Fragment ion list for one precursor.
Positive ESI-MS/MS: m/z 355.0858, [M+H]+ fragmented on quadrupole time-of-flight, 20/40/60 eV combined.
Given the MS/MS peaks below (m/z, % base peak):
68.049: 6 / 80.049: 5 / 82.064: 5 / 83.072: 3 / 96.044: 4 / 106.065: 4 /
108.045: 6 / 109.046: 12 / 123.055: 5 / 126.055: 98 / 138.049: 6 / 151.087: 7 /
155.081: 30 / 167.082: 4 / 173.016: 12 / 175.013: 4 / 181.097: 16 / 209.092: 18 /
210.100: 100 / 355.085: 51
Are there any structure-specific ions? 109.046 = fluorobenzyl
Identify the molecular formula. C16H16ClFN2O4
Structure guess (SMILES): CC(Oc1ccc(F)cc1Cl)C(=O)N1CC(c2cc(CO)on2)C1
